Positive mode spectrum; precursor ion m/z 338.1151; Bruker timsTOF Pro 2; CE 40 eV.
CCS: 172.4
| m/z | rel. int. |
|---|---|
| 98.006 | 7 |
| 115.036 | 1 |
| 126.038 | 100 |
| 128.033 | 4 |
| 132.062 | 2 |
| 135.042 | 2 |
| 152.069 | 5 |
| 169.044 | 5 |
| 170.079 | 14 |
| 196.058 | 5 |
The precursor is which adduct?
[M+H]+
Which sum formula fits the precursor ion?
C13H19F3N3O2S+
Formula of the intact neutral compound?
C13H18F3N3O2S
Translate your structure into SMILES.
C1CN(C(=O)NC(CC)c2nccs2)CCC1(O)C(F)(F)F
